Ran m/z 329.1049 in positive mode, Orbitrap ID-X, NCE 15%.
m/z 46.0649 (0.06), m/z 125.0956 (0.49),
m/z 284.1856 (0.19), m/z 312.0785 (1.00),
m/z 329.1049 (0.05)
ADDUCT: [M+H]+
NEUTRAL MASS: 328.0979
CANDIDATE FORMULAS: C9H18F5N2O3P (+0.3 ppm), C18H17ClN2O2 (-0.7 ppm), C15H21Cl2F3 (+1.2 ppm), C15H20O6S (-1.3 ppm), C11H14ClFN8O (+4.0 ppm); 32 CHNOPSFCl formulas within 5 ppm
FORMULA: C18H17ClN2O2
FRAGMENTS: 312.0785 C18H15ClNO2+
GROUPS: amide, benzene ring, aryl chloride
SMILES: Cc1ccc(NC(=O)C2CC2c2ccc(Cl)cc2)cc1C(N)=O
